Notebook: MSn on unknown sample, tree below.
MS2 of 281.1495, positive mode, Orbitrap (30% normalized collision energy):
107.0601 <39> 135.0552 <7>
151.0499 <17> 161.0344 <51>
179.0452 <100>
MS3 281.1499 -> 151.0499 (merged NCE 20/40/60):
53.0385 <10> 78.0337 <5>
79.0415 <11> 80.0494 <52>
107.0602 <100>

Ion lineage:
C14H21N2O4+ -(C7H14O2)-> C7H7N2O2+
What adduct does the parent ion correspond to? [M+H]+
Neutral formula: C14H20N2O4
Suggested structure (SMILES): CCOC(=O)C(NC(=O)OC(C)(C)C)c1ccncc1
